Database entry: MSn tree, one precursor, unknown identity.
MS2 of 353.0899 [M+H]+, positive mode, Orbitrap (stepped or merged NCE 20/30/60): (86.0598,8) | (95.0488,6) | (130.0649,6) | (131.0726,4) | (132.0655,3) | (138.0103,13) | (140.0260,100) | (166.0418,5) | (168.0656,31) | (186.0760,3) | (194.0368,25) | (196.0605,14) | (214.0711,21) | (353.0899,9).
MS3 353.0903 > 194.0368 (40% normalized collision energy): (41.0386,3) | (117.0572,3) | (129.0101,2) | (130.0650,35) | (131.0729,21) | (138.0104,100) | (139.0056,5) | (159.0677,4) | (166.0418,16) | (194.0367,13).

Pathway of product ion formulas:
C16H18ClN2O5+ -(C6H9NO4)-> C10H9ClNO+
1. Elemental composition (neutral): C16H17ClN2O5
2. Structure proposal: O=C(NC1(C(=O)O)CCOC1)C1CC(=O)N(c2ccccc2Cl)C1
